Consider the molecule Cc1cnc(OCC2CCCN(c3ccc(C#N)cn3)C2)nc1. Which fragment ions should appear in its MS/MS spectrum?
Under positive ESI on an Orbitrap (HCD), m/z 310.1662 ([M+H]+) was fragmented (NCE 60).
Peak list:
81.0695,4 (C6H9+)
85.0506,6
91.0538,22
109.0507,9
119.0599,3 (C7H7N2+)
129.0695,4
132.0550,9 (C7H6N3+)
146.0708,100 (C8H8N3+)
154.0647,4 (C11H8N+)
200.1179,10 (C12H14N3+)
266.1399,5 (C15H16N5+)
310.1666,15 (C17H20N5O+)
